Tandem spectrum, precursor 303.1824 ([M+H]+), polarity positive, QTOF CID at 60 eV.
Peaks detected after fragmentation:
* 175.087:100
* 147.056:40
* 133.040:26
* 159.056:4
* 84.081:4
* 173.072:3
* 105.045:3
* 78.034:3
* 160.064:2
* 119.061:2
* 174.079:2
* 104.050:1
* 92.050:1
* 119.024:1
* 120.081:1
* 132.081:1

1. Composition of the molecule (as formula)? C16H22N4O2
2. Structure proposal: NC(=O)C1CCCN(C(=O)Nc2cnc3c(c2)CCCC3)C1
